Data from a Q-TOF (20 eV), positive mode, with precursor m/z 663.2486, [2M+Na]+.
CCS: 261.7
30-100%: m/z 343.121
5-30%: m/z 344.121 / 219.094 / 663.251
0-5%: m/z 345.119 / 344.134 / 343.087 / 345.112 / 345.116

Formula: C15H20N4O2S
Precursor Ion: C30H40N8NaO4S2+
